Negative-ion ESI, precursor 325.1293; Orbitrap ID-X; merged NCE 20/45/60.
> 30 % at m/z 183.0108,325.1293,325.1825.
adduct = [M-H]-
candidate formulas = C12H27ClN4S2 (0.0 ppm), C16H22O7 (+0.1 ppm), C12H19ClN8O (-1.4 ppm), C9H19F5N4O3 (-3.5 ppm), C17H18N4O3 (-4.0 ppm); 28 CHNOPSFCl formulas within 5 ppm
formula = C17H18N4O3
